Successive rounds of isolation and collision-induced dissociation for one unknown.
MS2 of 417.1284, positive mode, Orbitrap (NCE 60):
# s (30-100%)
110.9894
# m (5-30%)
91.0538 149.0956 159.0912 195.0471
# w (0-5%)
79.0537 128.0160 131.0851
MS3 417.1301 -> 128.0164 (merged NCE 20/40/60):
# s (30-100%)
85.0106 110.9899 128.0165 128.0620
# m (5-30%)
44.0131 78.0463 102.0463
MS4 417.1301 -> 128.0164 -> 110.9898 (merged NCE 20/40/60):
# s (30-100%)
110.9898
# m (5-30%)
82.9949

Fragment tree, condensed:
C21H25N2O3S2+ -(C16H19NO2S)-> C5H6NOS+ -(H3N)-> C5H3OS+
ADDUCT: [M+H]+
FORMULA: C21H24N2O3S2
SMILES: O=C(NC1CC2CC1CN2S(=O)(=O)c1ccc2c(c1)CCCC2)c1cccs1
